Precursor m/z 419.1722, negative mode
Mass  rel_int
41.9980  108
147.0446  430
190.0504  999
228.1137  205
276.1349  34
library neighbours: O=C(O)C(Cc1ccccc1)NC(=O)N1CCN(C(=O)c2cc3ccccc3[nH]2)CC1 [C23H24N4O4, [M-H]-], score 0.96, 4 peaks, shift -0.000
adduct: [M-H]-
formula: C23H24N4O4
fragments: 276.1349 C14H18N3O3-; 228.1137 C13H14N3O-; 190.0504 C10H8NO3-; 147.0446 C9H7O2-; 41.9980 CNO-
rdbe: 14
smiles: O=C(O)C(Cc1ccccc1)NC(=O)N1CCN(C(=O)c2c[nH]c3ccccc23)CC1
instrument: Orbitrap ID-X
collision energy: NCE 30
